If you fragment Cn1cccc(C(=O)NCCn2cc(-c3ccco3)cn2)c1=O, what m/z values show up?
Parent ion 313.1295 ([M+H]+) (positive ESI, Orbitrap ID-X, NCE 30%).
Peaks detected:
179.0811	999 (C9H11N2O2+)
154.0493	79
151.0861	68 (C8H11N2O+)
135.0549	25 (C7H7N2O+)
